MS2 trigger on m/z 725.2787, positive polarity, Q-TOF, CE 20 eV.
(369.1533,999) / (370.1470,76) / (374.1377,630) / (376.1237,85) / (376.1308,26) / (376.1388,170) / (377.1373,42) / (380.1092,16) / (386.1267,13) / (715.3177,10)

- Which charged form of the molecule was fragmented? [2M+Na]+
- MolecularFormula: C16H22ClN5O2
